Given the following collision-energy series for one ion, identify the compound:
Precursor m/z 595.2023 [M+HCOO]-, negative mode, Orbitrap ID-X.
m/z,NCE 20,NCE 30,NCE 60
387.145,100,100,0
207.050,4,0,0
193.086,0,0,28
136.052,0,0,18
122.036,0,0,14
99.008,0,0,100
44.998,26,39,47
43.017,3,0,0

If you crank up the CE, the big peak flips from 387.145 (C21H23O7-) to 99.008 (C4H3O3-).
{"fragments": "387.145 C21H23O7-, 193.086 C11H13O3-, 136.052 C8H8O2-, 122.036 C7H6O2-, 99.008 C4H3O3-, 44.998 CHO2-", "formula": "C27H34O12", "class": "Lignans, neolignans and related compounds > Lignan glycosides", "np_class": "Shikimates and Phenylpropanoids > Lignans", "name": "Tracheloside", "smiles": "COc1ccc(CC2COC(=O)C2(O)Cc2ccc(OC3OC(CO)C(O)C(O)C3O)c(OC)c2)cc1OC"}
